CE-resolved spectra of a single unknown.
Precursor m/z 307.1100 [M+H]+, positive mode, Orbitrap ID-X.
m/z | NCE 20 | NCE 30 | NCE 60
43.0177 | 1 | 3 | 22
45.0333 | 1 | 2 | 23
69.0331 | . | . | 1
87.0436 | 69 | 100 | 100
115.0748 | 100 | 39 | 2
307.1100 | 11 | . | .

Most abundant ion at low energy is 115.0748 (C6H11O2+); at high energy it is 87.0436 (C4H7O2+).
Fragments	115.0748 C6H11O2+, 87.0436 C4H7O2+, 45.0333 C2H5O+, 43.0177 C2H3O+
Formula	C15H18N2O3S
Smiles	CCOC(=O)CCCSc1nc2ccccc2c(=O)n1C
